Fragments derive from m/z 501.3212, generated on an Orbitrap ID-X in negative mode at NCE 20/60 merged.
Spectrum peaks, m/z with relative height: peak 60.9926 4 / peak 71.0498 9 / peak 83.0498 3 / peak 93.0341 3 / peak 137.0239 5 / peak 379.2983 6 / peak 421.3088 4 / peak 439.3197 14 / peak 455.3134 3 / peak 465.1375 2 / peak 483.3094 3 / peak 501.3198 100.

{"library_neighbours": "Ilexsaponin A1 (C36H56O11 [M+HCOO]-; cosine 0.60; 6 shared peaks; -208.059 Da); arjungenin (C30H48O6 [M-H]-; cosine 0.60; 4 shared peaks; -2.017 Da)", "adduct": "[M-H]-", "neutral_mass": "502.3294", "candidate_formulas": "C22H49F2N4O2PS (+0.6 ppm), C19H39F5N10 (+1.1 ppm), C30H46O6 (-1.9 ppm), C24H44F2N6OS (+3.9 ppm); 49 CHNOPSFCl formulas within 5 ppm", "formula": "C30H46O6", "fragments": "439.3197 C29H43O3-; 379.2983 C27H39O-; 71.0498 C4H7O-", "class": "Prenol lipids / Triterpenoids", "np_class": "Terpenoids > Triterpenoids", "groups": "carboxylic acid, alcohol", "name": "Ilexgenin A", "smiles": "CC1CCC2(C(=O)O)CCC3(C)C(=CCC4C5(C)CCC(O)C(C)(C(=O)O)C5CCC43C)C2C1(C)O", "reported_from": "Ilex rotunda, Ilex pubescens, Ilex macropoda"}
